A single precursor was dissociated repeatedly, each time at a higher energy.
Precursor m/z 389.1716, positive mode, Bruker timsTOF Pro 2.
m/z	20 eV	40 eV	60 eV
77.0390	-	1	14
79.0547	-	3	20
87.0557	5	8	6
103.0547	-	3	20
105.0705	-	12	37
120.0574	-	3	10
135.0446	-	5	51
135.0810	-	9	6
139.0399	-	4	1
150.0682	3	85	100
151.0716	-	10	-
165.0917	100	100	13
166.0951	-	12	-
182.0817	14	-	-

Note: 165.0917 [C10H13O2+] is the top peak at low CE, replaced by 150.0682 [C9H10O2+] once the energy is high.
{"adduct": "[M+H]+", "formula": "C20H24N2O6", "smiles": "COc1ccc(OC)c(C(C)NC(=O)NCCOc2ccc3c(c2)OCO3)c1", "name": "3-[2-(1,3-dioxaindan-5-yloxy)ethyl]-1-[1-(2,5-dimethoxyphenyl)ethyl]urea"}
